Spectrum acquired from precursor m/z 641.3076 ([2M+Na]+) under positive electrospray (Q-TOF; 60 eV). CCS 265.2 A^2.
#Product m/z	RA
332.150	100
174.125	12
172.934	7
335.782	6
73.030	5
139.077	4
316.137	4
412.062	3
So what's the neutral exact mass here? 309.1590. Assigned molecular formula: C17H19N5O. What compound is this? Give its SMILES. N#Cc1ncn(CC(=O)N2CCC(Cc3ccccc3)CC2)n1. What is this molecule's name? 1-[2-(4-benzylpiperidin-1-yl)-2-oxoethyl]-1H-1,2,4-triazole-3-carbonitrile.
